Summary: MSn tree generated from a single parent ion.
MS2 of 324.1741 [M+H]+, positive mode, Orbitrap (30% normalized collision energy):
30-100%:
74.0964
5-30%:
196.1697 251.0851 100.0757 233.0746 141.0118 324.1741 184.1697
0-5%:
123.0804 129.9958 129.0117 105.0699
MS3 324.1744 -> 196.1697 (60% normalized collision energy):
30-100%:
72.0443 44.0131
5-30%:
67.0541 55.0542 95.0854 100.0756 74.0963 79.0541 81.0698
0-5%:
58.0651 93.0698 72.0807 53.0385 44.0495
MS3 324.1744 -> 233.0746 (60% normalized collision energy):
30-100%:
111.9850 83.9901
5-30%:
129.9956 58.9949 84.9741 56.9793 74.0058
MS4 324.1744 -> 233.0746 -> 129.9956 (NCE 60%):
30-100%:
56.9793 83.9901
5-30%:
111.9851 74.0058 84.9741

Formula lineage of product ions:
C16H26N3O2S+ -(C4H4N2OS)-> C12H22NO+
C16H26N3O2S+ -(C4H13NO)-> C12H13N2OS+
{"formula": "C16H25N3O2S", "smiles": "c1csnc1C(=O)N1CCC(CCC(=O)N(CC)CC)CC1"}
